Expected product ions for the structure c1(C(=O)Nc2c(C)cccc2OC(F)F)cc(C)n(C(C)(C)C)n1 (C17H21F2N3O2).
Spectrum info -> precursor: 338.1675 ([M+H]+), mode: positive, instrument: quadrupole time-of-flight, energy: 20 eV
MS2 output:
TALL (30-100%) at m/z 109.040,134.061,165.103,262.100 [C13H13FN3O2+],282.106 [C13H14F2N3O2+].
MEDIUM (5-30%) at m/z 242.093 [C13H12N3O2+],338.168 [C17H22F2N3O2+].
SHORT (0-5%) at m/z 214.099.
